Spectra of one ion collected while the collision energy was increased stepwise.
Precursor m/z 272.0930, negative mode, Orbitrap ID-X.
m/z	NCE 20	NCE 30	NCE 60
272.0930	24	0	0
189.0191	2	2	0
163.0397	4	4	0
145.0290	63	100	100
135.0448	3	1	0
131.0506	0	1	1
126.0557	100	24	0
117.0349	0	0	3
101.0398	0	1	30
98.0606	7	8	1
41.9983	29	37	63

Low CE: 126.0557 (C6H8NO2-) most intense. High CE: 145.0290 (C9H5O2-) most intense.
Precursor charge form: [M-H]-
What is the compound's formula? C15H15NO4
Write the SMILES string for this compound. c1c(C(=O)NCC2(O)CCC2)oc2ccccc2c1=O
